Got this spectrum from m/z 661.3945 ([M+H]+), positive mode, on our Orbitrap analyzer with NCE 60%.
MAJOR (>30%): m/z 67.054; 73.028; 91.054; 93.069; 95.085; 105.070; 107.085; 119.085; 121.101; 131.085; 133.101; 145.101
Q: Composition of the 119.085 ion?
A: C9H11+
Q: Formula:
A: C37H56O10
Q: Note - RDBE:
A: 10
Q: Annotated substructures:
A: ester; alcohol; glycoside; epoxide; steroid-type tetracycle
Q: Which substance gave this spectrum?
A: 26-Deoxyactein
Q: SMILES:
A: CC(=O)OC1CC23CC24CCC(OC2OCC(O)C(O)C2O)C(C)(C)C4CCC3C2(C)CC3OC4(CC(C)C3C12C)OCC1(C)OC14
